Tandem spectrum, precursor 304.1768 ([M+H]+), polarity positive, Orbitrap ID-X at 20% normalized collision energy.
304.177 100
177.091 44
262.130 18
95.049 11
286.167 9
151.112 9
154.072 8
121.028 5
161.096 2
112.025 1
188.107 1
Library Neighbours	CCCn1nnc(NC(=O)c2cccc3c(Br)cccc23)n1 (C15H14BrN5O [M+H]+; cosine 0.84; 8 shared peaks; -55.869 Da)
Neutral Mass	303.1695
Candidate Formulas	C15H21N5O2 (0.0 ppm), C15H29NOS2 (+1.5 ppm), C10H24F3N5S (-3.1 ppm); 9 CHNOPSFCl formulas within 5 ppm
Formula	C15H21N5O2
Smiles	CCCCOc1ccc(C(=O)Nc2nnn(CCC)n2)cc1
